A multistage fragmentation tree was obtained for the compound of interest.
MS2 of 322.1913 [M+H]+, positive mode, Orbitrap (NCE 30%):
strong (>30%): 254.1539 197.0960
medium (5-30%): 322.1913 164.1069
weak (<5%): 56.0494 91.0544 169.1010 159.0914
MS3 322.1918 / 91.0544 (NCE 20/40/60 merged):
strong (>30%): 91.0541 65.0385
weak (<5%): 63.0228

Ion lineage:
C20H24N3O+, minus C13H17N3O gives C7H7+
Q: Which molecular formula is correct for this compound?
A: C20H23N3O
Q: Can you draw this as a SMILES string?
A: c1ccc(COc2cccc(CNCCCn3ccnc3)c2)cc1
